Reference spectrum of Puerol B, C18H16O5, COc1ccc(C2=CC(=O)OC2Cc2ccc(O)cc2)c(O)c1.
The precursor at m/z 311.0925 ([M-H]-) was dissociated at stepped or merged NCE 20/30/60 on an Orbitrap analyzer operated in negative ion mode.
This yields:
| m/z | rel. int. |
|---|---|
| 205.050 | 100 |
| 311.091 | 78 |
| 190.027 | 40 |
| 161.024 | 9 |
| 161.061 | 4 |
| 149.061 | 3 |
| 189.019 | 2 |
| 147.045 | 2 |
| 105.071 | 2 |
